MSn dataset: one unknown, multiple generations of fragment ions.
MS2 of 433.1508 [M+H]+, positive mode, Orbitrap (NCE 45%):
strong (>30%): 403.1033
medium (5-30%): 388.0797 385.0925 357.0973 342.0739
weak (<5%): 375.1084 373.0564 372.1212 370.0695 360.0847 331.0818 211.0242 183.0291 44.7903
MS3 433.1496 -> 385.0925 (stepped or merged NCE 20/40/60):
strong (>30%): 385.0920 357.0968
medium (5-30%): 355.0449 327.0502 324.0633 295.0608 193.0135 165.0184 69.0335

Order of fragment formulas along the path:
C22H25O9+ -(C2H8O)-> C20H17O8+
Formula	C22H24O9
Np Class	Shikimates and Phenylpropanoids / Flavonoids / Flavonols
Smiles	COc1cc(-c2oc3c(OC)c(OC)cc(OC)c3c(=O)c2OC)cc(OC)c1OC
Name	Hibiscetin heptamethyl ether
